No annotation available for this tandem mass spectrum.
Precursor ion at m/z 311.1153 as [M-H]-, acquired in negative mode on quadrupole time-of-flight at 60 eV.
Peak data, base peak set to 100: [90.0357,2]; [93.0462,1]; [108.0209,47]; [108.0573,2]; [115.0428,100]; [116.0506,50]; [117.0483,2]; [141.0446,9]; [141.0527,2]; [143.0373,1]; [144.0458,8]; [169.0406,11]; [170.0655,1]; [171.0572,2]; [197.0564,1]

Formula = C16H16N4O3
Smiles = C(=O)(O)C(C)(C)n1cc(NC(=O)c2cccc(CC#N)c2)cn1
